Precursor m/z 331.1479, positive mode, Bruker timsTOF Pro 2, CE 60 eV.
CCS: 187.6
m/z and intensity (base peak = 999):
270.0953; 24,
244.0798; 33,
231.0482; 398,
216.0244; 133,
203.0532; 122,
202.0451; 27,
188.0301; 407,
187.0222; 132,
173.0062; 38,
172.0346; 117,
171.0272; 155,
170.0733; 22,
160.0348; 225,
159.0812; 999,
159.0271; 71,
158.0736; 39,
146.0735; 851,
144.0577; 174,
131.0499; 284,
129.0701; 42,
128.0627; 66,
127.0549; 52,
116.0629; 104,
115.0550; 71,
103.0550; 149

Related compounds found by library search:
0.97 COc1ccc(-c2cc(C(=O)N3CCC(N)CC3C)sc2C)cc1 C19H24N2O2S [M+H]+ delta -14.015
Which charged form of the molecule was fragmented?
[M+H]+
Monoisotopic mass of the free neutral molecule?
330.1402
Candidate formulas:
C18H22N2O2S (+1.3 ppm), C8H20F2N8O2S (+2.5 ppm), C13H23ClN6S (+3.9 ppm), C10H27ClN6S2 (-6.3 ppm); 58 CHNOPSFCl formulas within 10 ppm
Empirical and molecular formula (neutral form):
C18H22N2O2S
Resolved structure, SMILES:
COc1ccc(-c2cc(C(=O)N3CCCC3CN)sc2C)cc1
